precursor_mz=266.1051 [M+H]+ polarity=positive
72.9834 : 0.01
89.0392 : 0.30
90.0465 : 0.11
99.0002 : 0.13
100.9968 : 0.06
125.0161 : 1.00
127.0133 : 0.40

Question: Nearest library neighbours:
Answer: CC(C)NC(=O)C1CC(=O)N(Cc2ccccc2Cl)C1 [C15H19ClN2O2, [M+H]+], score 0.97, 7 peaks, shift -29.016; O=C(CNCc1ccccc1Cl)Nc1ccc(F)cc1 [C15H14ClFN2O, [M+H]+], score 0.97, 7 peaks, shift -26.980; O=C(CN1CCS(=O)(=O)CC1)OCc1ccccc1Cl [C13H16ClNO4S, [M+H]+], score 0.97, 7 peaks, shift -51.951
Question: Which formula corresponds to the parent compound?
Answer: C13H16ClN3O
Question: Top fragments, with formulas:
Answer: 125.0161 C7H6Cl+; 90.0465 C7H6+; 89.0392 C7H5+
Question: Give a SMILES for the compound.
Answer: CCN(Cc1nnc(C)o1)Cc1ccccc1Cl
Question: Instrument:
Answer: Bruker timsTOF Pro 2
Question: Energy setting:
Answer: 60 eV
Question: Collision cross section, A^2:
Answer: 156.0
